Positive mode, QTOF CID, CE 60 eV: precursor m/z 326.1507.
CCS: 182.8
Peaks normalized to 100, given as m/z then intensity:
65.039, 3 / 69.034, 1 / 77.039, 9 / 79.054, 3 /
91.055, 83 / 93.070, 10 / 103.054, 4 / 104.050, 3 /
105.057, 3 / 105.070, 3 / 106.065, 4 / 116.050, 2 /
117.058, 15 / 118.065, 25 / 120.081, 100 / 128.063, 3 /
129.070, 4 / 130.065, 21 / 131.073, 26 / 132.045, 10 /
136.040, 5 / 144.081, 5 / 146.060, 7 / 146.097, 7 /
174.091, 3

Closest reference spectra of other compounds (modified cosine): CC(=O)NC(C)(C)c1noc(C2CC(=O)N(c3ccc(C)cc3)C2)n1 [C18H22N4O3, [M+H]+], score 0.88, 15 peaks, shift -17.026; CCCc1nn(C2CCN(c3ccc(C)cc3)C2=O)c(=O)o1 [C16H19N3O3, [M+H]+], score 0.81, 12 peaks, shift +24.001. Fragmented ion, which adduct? [M+H]+. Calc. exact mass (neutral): 325.1426. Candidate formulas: C18H19N3O3 (+2.4 ppm), C12H21F2N3O5 (-4.6 ppm), C18H19F4N (-6.0 ppm); 39 CHNOPSFCl formulas within 10 ppm. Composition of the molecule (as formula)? C18H19N3O3. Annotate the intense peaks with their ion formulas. 132.045 C8H6NO+, 131.073 C9H9N+, 130.065 C9H8N+, 120.081 C8H10N+, 118.065 C8H8N+, 117.058 C8H7N+, 93.070 C7H9+, 91.055 C7H7+. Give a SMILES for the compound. c1(C2CC2)cc(C(=O)NC2CCN(c3ccc(C)cc3)C2=O)no1.
